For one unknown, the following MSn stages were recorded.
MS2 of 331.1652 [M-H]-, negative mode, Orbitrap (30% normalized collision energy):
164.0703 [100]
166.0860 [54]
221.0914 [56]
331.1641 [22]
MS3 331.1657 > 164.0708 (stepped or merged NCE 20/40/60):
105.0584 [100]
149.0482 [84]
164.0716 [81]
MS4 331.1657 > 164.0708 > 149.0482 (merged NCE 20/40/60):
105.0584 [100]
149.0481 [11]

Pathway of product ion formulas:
C18H23N2O4- -(C9H13NO2)-> C9H10NO2- -(CH3)-> C8H7NO2-
{"formula": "C18H24N2O4", "smiles": "C1CCC(C(=O)NCC(=O)Nc2ccc(C(=O)OC)cc2C)CC1"}
